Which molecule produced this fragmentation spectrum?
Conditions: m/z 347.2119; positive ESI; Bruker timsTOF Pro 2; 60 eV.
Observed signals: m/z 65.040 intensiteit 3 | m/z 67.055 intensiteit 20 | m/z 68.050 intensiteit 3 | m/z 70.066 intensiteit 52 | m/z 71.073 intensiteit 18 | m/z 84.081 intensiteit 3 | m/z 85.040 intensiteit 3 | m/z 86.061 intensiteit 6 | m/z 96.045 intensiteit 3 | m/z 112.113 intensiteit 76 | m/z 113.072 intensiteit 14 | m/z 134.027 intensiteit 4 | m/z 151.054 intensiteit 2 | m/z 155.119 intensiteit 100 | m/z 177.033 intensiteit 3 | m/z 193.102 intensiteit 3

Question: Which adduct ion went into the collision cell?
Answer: [M+H]+
Question: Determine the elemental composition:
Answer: C15H30N4O3S
Question: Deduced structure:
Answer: CC(C)NS(=O)(=O)C1CCN(C(=O)NC2CCC(N(C)C)C2)C1
